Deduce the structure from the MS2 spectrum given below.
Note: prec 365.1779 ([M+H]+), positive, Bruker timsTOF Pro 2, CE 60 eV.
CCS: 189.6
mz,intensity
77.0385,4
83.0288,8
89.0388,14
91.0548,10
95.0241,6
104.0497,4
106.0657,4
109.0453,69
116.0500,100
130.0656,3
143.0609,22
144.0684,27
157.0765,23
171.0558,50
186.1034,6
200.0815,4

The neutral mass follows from [M+H]+ as 365.1779 - 1.0073 = 364.1706 Da.
Of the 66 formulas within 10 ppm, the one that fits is C21H21FN4O (+1.9 ppm, RDBE 13).
Breaking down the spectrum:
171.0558 C10H7N2O+, loss of C11H15FN2
157.0765 C10H9N2+, loss of C11H13FN2O
144.0684 C9H8N2+, loss of C12H14FN2O
143.0609 C9H7N2+, loss of C12H15FN2O
116.0500 C8H6N+, loss of C13H16FN3O
109.0453 C7H6F+, loss of C14H16N4O; fluorobenzyl
89.0388 C7H5+, loss of C14H17FN4O
It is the C21H21FN4O compound drawn as O=C(c1cncn1-c1ccccc1)N1CCN(Cc2ccccc2F)CC1.
